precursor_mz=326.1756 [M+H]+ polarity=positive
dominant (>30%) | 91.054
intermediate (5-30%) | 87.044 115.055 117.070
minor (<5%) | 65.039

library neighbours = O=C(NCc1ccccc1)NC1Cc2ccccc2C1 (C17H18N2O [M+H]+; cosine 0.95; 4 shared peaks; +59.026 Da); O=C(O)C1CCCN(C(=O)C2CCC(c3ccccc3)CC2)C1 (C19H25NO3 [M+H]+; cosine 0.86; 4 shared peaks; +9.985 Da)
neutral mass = 325.1678
formula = C20H23NO3
precursor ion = C20H24NO3+
fragments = 117.070 C9H9+, 115.055 C9H7+, 91.054 C7H7+, 87.044 C4H7O2+
diagnostic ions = 91.054 = benzyl/tropylium
smiles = O=C(NCC(Cc1ccccc1)c1ccccc1)C1COCCO1
instrument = Bruker timsTOF Pro 2
collision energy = 60 eV
ccs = 178.6
